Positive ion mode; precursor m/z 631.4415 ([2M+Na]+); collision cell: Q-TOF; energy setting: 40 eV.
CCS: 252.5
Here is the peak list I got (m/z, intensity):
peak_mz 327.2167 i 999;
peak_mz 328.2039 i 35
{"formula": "C17H28N4O", "fragments": "327.2167 C17H28N4NaO+"}
